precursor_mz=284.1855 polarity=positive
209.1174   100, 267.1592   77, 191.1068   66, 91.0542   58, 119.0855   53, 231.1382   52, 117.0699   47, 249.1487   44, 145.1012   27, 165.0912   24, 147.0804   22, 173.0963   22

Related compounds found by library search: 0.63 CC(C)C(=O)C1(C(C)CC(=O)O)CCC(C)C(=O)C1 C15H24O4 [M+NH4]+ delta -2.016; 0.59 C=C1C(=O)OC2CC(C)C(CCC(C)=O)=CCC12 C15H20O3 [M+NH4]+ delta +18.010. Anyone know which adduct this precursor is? [M+NH4]+. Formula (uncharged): C15H22O4. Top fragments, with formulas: 267.1592 C15H23O4+, 209.1174 C12H17O3+, 191.1068 C12H15O2+, 119.0855 C9H11+, 91.0542 C7H7+. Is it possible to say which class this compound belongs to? Organic oxygen compounds > Organooxygen compounds > Alcohols and polyols. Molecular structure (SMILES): C=C(C(=O)O)C1CCC2(C)CCC(O)C2(C(C)=O)C1. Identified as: Cyperanic acid. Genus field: Dittrichia. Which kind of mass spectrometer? Orbitrap ID-X, MSn scans merged into one pseudo-MS2. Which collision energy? NCE 15/20/40/60 merged.
